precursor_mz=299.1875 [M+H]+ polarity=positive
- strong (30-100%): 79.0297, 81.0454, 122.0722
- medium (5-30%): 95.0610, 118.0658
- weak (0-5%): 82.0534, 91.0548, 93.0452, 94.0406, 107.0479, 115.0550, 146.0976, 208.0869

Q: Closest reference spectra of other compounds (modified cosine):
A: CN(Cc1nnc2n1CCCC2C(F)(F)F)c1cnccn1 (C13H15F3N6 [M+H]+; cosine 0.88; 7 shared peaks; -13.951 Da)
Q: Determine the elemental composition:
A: C17H22N4O
Q: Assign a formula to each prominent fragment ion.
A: 122.0722 C6H8N3+; 118.0658 C8H8N+; 81.0454 C4H5N2+; 79.0297 C4H3N2+
Q: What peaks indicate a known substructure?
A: 91.0548 = benzyl/tropylium
Q: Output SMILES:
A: N1(C)CCOC(CN(C)c2cnccn2)C1c1ccccc1
Q: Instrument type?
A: Bruker timsTOF Pro 2
Q: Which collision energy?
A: 60 eV
Q: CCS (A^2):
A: 168.4
